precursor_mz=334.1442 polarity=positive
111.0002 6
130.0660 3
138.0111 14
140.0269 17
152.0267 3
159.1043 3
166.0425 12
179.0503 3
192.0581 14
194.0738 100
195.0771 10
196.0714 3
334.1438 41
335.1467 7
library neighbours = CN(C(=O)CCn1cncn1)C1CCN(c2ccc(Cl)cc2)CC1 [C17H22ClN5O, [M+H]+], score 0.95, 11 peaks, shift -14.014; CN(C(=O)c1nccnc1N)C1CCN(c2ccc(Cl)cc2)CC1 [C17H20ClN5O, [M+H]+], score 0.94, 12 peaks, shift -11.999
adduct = [M+H]+
candidate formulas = C14H25ClN3O2P (-1.1 ppm), C19H21F2NS (+1.9 ppm), C16H20ClN5O (+3.9 ppm), C15H20N5O2P (+4.4 ppm), C12H26F2NO3PS (+9.1 ppm); 55 CHNOPSFCl formulas within 10 ppm
formula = C16H20ClN5O
fragments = 194.0738 C11H13ClN+, 192.0581 C11H11ClN+, 166.0425 C9H9ClN+, 140.0269 C7H7ClN+, 138.0111 C7H5ClN+
groups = amide; aniline nitrogen; benzene ring; piperidine; aryl chloride
name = N-[1-(4-chlorophenyl)piperidin-4-yl]-1-ethyl-1H-1,2,3-triazole-4-carboxamide
smiles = CCn1cc(C(=O)NC2CCN(c3ccc(Cl)cc3)CC2)nn1
instrument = Bruker timsTOF Pro 2
collision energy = 20/40/60 eV combined
